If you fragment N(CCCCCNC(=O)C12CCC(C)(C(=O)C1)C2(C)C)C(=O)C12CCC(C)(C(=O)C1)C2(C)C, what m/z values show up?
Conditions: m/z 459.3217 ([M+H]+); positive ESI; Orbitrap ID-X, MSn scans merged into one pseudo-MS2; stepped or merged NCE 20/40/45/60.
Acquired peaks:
strong (>30%): 81.070 123.117 264.195
medium (5-30%): 41.039 55.054 67.054 79.054 459.322
